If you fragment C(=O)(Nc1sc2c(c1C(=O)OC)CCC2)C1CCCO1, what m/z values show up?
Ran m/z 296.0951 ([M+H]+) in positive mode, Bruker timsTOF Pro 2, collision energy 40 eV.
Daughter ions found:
71.0491 (276, C4H7O+), 79.0542 (73), 106.0653 (44), 123.0263 (70, C7H7S+), 138.0376 (138, C7H8NS+), 139.0217 (96, C7H7OS+), 166.0328 (999, C8H8NOS+), 168.0285 (44), 192.0117 (183, C9H6NO2S+), 198.0589 (370, C9H12NO2S+), 218.0637 (109, C12H12NOS+), 246.0585 (54, C13H12NO2S+)
CCS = 162.8
